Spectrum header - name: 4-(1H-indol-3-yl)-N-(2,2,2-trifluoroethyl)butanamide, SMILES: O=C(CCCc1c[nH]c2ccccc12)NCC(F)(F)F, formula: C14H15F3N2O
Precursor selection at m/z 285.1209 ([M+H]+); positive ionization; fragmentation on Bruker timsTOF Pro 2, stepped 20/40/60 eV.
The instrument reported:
106.010:114 130.066:412 143.074:158 144.081:479 168.074:187 186.092:999 285.122:297
Collision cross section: 161.3
